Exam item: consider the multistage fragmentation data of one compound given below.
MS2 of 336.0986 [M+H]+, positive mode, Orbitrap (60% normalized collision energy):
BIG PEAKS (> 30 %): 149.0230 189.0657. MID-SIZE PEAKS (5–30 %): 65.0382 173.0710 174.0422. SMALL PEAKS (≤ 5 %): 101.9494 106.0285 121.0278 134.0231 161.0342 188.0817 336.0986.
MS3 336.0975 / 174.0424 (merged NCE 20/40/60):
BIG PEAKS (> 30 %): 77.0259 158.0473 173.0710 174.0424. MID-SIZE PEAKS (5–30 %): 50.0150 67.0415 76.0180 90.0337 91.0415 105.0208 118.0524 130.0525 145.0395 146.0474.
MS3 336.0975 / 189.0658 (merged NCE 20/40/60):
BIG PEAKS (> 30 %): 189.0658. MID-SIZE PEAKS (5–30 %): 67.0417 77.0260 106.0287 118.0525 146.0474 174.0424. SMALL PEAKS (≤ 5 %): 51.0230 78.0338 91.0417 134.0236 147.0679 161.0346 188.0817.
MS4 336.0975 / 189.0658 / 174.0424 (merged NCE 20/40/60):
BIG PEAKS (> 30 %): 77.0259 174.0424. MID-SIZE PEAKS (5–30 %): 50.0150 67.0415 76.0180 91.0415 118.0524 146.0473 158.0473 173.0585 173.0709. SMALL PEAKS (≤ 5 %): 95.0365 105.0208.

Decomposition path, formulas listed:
C18H14N3O4+, minus C9H8NO2 gives C9H6N2O2+
What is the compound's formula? C18H13N3O4
Connectivity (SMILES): CCc1nc2cc(-c3noc(-c4ccc5c(c4)OCO5)n3)ccc2o1
Name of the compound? 5-[5-(2H-1,3-BENZODIOXOL-5-YL)-1,2,4-OXADIAZOL-3-YL]-2-ETHYL-1,3-BENZOXAZOLE
